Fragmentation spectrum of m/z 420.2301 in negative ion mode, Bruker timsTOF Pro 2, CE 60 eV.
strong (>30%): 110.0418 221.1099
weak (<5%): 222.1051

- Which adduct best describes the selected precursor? [M+HCOO]-
- Possible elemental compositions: C21H30FN3O2 (-0.8 ppm), C12H32F2N7O2P (-1.1 ppm), C18H31F2N3O3 (-3.9 ppm), C19H35FNO3P (-5.2 ppm), C13H29N9O4 (-6.3 ppm); 29 CHNOPSFCl formulas within 10 ppm
- Candidate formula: C21H30FN3O2
- MS2 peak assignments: 221.1099 C12H14FN2O-; 110.0418 C6H5FN-
- Moieties: amide, urea, benzene ring, piperidine, aryl fluoride
- What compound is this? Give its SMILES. CC1CCC(CNC(=O)N2CCC(C(=O)Nc3cccc(F)c3)CC2)CC1
